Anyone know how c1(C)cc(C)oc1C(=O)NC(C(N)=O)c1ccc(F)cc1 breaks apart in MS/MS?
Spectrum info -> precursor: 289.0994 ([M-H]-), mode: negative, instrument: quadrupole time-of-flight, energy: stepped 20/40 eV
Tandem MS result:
strong (>30%): 246.094 122.041 95.051
weak (<5%): 150.037 150.035
